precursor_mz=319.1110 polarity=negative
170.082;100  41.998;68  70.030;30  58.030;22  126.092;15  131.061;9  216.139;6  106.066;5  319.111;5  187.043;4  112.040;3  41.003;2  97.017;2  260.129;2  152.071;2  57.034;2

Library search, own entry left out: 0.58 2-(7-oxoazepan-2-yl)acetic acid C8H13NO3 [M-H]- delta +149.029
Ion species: [M-H]-
Possible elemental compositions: C10H21N6O2PS (-0.5 ppm), C11H21ClN6OS (-1.0 ppm), C16H20N2O3S (-3.7 ppm); 28 CHNOPSFCl formulas within 5 ppm
Which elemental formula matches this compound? C16H20N2O3S
Which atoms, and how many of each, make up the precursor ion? C16H19N2O3S-
Any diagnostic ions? 41.998 = cyanate
2D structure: Cc1cccc(NC(=S)NC(=O)CC2CC(C)(C)OC2=O)c1
MS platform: Orbitrap ID-X, MSn scans merged into one pseudo-MS2
Collision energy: merged NCE 15/20/40/60
